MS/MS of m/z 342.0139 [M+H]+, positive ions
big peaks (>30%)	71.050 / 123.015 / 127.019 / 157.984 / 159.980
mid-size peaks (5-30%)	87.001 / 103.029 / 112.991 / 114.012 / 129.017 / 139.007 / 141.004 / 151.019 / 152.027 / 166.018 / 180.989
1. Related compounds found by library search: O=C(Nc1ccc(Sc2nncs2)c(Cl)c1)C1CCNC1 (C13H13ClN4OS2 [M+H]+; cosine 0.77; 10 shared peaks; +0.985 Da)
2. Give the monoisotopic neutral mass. 341.0059
3. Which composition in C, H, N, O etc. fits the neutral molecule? C13H12ClN3O2S2
4. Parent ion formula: C13H13ClN3O2S2+
5. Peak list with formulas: 152.027 C8H7ClN+; 123.015 C6H5NS+; 87.001 C2H3N2S+; 71.050 C4H7O+
6. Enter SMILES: O=C(Nc1ccc(Sc2nncs2)c(Cl)c1)C1CCCO1
7. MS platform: Bruker timsTOF Pro 2
8. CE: 60 eV
9. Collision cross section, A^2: 179.8
